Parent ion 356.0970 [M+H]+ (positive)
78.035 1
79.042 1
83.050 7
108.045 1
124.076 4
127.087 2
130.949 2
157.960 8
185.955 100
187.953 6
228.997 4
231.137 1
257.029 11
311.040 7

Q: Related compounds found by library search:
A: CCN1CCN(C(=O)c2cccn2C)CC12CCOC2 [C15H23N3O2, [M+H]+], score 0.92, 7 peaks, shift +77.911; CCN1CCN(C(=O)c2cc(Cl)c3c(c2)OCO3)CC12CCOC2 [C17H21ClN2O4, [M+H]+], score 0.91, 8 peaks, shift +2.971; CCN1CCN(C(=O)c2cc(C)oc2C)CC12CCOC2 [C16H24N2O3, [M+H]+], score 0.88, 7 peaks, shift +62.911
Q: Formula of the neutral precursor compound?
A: C15H22BrN3O2
Q: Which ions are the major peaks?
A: 311.040 C13H16BrN2O2+; 257.029 C10H14BrN2O+; 228.997 C8H10BrN2O+; 185.955 C6H5BrNO+; 157.960 C5H5BrN+; 124.076 C7H10NO+; 83.050 C5H7O+
Q: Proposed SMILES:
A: c1(Br)cc(C(=O)N2CCN(CC)C3(CCOC3)C2)n(C)c1
Q: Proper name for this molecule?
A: 9-(4-bromo-1-methyl-1H-pyrrole-2-carbonyl)-6-ethyl-2-oxa-6,9-diazaspiro[4.5]decane
Q: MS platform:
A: Bruker timsTOF Pro 2
Q: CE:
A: 40 eV
Q: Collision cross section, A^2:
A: 177.7
